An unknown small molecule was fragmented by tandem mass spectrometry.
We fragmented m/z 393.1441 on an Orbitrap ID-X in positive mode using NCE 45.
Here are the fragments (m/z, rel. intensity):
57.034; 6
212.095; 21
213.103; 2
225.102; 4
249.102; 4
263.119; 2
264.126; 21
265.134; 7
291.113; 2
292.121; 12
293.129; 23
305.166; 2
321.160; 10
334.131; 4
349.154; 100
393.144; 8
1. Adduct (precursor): [M+H]+
2. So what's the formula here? C22H20N2O5
3. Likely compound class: Alkaloids and derivatives / Camptothecins
4. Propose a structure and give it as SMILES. CCc1c2c(nc3ccc(O)cc13)-c1cc3c(c(=O)n1C2)COC(=O)C3(O)CC
5. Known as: 7-Ethyl-10-hydroxycamptothecin
